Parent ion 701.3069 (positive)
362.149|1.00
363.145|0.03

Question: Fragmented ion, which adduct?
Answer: [2M+Na]+
Question: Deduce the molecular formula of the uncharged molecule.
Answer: C19H21N3O3
Question: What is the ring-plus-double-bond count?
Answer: 11
Question: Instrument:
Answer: Bruker timsTOF Pro 2
Question: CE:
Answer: 60 eV
Question: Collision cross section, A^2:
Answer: 243.4
